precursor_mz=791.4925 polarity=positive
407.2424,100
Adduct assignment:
[2M+Na]+
Candidate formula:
C22H32N4O2
How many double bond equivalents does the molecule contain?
9
Instrument:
Bruker timsTOF Pro 2
Which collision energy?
20 eV
CCS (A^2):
277.1
